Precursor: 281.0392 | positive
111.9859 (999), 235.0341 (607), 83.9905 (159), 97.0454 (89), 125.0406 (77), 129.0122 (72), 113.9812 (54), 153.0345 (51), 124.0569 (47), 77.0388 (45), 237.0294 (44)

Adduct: [M+H]+
Formula: C12H9FN2O3S
Precursor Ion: C12H10FN2O3S+
Fragments: 235.0341 C11H8FN2OS+, 97.0454 C6H6F+, 83.9905 C3H2NS+
Smiles: O=C(NC(C(=O)O)c1ccccc1F)c1cscn1
Instrument: Bruker timsTOF Pro 2
Collision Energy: stepped 20/40/60 eV
Ccs: 155.2
